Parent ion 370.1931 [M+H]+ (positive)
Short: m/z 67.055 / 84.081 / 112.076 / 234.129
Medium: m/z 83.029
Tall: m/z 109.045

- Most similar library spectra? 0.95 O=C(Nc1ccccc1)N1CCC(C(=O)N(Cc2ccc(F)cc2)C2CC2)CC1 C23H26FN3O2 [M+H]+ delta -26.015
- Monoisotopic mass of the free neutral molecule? 369.1853
- What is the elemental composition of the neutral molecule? C21H24FN3O2
- Proposed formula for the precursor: C21H25FN3O2+
- Assign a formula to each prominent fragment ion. 109.045 C7H6F+
- Hallmark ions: 109.045 = fluorobenzyl, 84.081 = tetrahydropyridinium (piperidine type)
- Inferred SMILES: CN(Cc1cccc(F)c1)C(=O)C1CCN(C(=O)Nc2ccccc2)CC1
- Instrument: Bruker timsTOF Pro 2
- CE: 60 eV
- CCS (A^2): 180.2
